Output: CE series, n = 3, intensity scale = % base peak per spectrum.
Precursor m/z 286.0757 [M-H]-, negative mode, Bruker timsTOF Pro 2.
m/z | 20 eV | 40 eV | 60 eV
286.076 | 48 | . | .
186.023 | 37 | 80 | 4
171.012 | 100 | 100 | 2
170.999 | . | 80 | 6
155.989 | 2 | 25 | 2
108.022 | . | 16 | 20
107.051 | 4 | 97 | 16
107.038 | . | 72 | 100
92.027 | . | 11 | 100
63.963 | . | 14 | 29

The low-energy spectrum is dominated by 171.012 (C7H7O3S-), the high-energy spectrum by 92.027 (C6H4O-).
Q: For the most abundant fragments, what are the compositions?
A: 186.023 C7H8NO3S-, 171.012 C7H7O3S-, 170.999 C6H5NO3S-, 155.989 C6H4O3S-, 107.051 C7H7O-, 92.027 C6H4O-, 63.963 O2S-
Q: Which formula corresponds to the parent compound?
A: C12H17NO5S
Q: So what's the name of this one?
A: 2-(4-methoxybenzenesulfonamido)-3-methylbutanoic acid
Q: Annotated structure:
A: COc1ccc(S(=O)(=O)NC(C(=O)O)C(C)C)cc1
